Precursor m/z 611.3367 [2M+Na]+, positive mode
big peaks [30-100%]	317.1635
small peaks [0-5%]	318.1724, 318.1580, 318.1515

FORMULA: C19H22N2O
PRECURSOR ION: C38H44N4NaO2+
INSTRUMENT: Bruker timsTOF Pro 2
COLLISION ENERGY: 20 eV
CCS: 249.6
